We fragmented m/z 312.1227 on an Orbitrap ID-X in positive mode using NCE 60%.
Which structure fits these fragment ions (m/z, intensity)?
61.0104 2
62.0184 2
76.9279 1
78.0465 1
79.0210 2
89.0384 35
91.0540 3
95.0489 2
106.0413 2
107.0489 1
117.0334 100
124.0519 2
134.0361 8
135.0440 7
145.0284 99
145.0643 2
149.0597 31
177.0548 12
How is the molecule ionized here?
[M+H-H2O]+
Formula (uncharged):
C18H19NO5
What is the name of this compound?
N-Feruloyloctopamine
Connectivity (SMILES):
Oc1ccc(C(O)CNC(=O)C=Cc2ccc(O)c(OC)c2)cc1
Has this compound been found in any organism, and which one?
Solanum melongena, Caroxylon tetrandrum, Solanum tuberosum, Antidesma pentandrum and others
